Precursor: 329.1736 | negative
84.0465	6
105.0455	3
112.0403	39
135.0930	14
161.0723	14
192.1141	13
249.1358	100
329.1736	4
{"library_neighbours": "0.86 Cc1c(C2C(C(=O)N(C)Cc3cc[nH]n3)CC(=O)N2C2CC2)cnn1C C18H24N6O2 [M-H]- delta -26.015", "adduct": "[M-H]-", "formula": "C16H22N6O2", "groups": "amide; lactam; imidazole; pyrazole", "smiles": "n1cc(C2C(C(=O)N(C)Cc3ncc[nH]3)CC(=O)N2C)c(C)n1C", "instrument": "Bruker timsTOF Pro 2", "collision_energy": "stepped 20/40/60 eV", "ccs": "176.2"}
